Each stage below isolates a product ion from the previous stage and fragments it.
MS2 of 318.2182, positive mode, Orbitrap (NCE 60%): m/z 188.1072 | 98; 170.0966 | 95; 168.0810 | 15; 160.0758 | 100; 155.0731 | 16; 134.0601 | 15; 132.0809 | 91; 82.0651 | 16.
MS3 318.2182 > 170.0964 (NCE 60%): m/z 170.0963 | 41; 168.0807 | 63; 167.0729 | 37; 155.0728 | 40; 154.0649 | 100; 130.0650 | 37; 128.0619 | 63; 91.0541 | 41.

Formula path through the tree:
C18H28N3O2+ -(C6H16N2O2)-> C12H12N+
{"adduct": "[M+H]+", "formula": "C18H27N3O2", "smiles": "O1CCN(C)CC1CNC(=O)c1ccccc1N1CCCCC1"}
